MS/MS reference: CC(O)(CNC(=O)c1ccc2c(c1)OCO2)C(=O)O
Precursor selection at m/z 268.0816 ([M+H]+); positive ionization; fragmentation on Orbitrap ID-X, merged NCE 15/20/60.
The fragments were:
65.039=0.20 [C5H5+] 74.060=0.03 [C3H8NO+] 109.029=0.04 [C6H5O2+] 121.029=0.09 [C7H5O2+] 139.040=0.11
149.023=1.00 222.076=0.03 [C11H12NO4+] 268.081=0.11 [C12H14NO6+]
